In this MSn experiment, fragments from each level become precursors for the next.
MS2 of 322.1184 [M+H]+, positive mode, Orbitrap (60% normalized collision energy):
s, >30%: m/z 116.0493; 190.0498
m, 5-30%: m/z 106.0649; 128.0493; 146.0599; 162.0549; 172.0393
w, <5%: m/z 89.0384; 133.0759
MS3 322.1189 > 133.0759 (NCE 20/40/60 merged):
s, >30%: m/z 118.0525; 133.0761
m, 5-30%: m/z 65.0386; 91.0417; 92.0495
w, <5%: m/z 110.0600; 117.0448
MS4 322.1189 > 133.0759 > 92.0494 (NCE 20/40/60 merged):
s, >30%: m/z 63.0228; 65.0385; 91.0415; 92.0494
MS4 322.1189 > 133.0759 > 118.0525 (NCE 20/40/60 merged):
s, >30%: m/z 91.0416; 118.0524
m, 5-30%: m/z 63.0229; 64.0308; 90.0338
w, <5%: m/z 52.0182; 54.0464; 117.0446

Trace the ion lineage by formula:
C18H16N3O3+ -(C10H7NO3)-> C8H9N2+ -(C2H3N)-> C6H6N+
C18H16N3O3+ -(C10H7NO3)-> C8H9N2+ -(CH3)-> C7H6N2+
Q: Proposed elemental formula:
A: C18H15N3O3
Q: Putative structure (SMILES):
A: CNC(=O)c1cccc(NC(=O)c2cc3ccccc3[nH]c2=O)c1
